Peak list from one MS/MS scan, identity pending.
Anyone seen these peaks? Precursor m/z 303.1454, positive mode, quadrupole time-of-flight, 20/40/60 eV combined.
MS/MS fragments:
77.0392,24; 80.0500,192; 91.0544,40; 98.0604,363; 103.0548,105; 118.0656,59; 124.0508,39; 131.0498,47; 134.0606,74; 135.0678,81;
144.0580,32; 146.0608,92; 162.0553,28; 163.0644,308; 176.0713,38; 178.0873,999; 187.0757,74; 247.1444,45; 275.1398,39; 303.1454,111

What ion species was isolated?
[M+H]+
Write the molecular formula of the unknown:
C15H18N4O3
Structure, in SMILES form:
c1c(C(=O)N2CCc3cc(O)c(OC)cc3C2)nnn1CC
Annotated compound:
2-(1-ethyl-1H-1,2,3-triazole-4-carbonyl)-7-methoxy-1,2,3,4-tetrahydroisoquinolin-6-ol
